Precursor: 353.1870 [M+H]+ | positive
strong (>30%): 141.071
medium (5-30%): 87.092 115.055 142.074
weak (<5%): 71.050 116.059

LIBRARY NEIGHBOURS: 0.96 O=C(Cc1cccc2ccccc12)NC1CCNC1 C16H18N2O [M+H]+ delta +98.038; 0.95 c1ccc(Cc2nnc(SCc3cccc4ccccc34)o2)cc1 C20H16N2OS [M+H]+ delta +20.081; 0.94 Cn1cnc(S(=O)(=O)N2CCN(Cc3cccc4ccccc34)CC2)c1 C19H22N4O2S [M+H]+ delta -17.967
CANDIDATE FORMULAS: C15H30Cl2N4O (+0.2 ppm), C14H24N8OS (+1.0 ppm), C21H24N2O3 (+2.9 ppm), C16H24F4N2O2 (+6.6 ppm); 48 CHNOPSFCl formulas within 10 ppm
FORMULA: C21H24N2O3
FRAGMENTS: 141.071 C11H9+; 87.092 C4H11N2+; 71.050 C4H7O+
RDBE: 11
GROUPS: amide, benzene ring, piperazine
SMILES: O=C(Cc1cccc2ccccc12)N1CCN(C(=O)C2CCCO2)CC1
INSTRUMENT: Bruker timsTOF Pro 2
COLLISION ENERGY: 60 eV
CCS: 182.2
